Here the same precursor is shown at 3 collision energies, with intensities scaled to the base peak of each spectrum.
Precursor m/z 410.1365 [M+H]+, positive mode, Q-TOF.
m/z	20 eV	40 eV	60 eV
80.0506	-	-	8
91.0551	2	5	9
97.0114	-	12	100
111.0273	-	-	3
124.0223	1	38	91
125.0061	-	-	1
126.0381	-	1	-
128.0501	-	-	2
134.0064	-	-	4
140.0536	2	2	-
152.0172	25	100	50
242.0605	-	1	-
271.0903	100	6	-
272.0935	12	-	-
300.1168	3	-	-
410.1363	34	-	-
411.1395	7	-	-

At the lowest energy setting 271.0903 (C15H15N2OS+) is the base peak; at the highest, 97.0114 (C5H5S+) is.
{"fragments": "271.0903 C15H15N2OS+, 152.0172 C7H6NOS+, 124.0223 C6H6NS+, 97.0114 C5H5S+", "formula": "C22H23N3OS2", "smiles": "O=C(NCC(c1ccccc1)N1CCc2sccc2C1)c1scnc1C1CC1", "name": "4-cyclopropyl-N-(2-phenyl-2-{4H,5H,6H,7H-thieno[3,2-c]pyridin-5-yl}ethyl)-1,3-thiazole-5-carboxamide"}
